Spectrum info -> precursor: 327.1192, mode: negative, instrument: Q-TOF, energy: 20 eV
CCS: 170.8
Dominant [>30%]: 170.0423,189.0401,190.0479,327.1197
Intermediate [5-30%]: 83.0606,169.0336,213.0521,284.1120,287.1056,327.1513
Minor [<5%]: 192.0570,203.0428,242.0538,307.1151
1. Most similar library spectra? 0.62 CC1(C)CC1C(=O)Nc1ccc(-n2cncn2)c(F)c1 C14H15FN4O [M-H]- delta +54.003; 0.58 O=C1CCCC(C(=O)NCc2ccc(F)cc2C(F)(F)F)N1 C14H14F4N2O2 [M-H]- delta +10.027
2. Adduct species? [M-H]-
3. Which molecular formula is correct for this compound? C13H15F3N6O
4. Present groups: trifluoromethyl
5. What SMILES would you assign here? n1nnc(Cn2nc(C3CC3)cc(C(F)(F)F)c2=O)n1CCC
